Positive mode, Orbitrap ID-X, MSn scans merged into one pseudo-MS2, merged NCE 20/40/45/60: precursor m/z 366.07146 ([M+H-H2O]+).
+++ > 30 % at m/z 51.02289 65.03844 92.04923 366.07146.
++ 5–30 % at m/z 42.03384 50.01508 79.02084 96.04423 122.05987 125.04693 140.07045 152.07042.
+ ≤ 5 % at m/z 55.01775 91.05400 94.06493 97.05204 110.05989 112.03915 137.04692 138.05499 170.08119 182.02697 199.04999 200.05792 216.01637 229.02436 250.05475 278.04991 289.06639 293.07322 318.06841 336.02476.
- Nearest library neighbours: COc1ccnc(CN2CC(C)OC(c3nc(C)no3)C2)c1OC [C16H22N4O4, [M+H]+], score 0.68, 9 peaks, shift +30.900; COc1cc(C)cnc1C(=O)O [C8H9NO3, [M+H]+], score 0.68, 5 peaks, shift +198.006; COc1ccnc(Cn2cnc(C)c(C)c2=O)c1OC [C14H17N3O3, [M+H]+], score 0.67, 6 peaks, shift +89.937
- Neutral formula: C16H15F2N3O4S
- Connectivity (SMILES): COc1ccnc(C[S+]([O-])c2nc3ccc(OC(F)F)cc3[nH]2)c1OC
- Exam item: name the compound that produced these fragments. pantoprazole
